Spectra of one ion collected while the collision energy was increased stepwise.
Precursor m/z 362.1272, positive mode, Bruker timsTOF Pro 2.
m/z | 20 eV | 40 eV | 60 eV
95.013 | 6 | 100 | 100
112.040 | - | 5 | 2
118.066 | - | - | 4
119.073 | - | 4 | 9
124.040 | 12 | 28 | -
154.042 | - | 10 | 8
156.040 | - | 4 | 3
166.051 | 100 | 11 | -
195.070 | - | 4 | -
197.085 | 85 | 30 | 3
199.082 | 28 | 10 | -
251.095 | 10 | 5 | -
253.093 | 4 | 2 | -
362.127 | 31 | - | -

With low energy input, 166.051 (C8H8NO3+) is the prominent product ion; with high energy input, 95.013 (C5H3O2+) is.
adduct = [M+H]+
formula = C18H20ClN3O3
smiles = O=C(NCCC(=O)N1CCN(c2ccc(Cl)cc2)CC1)c1ccoc1
